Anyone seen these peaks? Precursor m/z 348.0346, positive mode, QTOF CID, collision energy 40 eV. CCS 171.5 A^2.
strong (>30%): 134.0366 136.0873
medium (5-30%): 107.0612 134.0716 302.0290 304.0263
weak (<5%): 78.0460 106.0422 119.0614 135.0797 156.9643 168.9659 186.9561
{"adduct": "[M+H]+", "formula": "C15H14BrN3O2", "smiles": "O=C(O)C(c1cccc(Br)c1)N1CCc2nccnc2C1"}
